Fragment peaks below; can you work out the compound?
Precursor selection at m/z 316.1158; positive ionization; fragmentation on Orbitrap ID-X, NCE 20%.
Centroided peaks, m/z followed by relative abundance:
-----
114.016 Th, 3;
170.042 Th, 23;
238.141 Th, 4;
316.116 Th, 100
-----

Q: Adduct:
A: [M+Na]+
Q: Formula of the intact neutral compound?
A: C15H19NO5
Q: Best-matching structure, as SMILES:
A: COC(=O)COCC(=O)NC1CC(C)Oc2ccccc21
